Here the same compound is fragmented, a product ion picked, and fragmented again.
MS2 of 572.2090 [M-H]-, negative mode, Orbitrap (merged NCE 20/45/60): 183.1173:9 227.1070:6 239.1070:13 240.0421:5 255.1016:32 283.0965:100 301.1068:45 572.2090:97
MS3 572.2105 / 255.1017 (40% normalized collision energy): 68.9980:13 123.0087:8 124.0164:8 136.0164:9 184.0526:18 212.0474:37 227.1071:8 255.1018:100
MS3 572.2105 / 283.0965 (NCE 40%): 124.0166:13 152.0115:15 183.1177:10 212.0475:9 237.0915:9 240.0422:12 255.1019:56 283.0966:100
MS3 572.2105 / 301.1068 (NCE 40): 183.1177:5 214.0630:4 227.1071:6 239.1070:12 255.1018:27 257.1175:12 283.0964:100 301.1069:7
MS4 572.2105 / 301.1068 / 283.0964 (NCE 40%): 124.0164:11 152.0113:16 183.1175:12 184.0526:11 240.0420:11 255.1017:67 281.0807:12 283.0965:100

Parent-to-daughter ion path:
C33H34NO6S-, minus C17H19NO3S gives C16H15O3-
C33H34NO6S-, minus C16H19NO2S gives C17H15O4-
Formula: C33H35NO6S
Class: Benzene and substituted derivatives / Anilides
Smiles: Oc1c(C(=O)Nc2ccc(S(=O)(=O)c3ccccc3C(C)(C)C)cc2)cc(Cc2ccccc2C(C)C)c(O)c1O
Name: TW-37
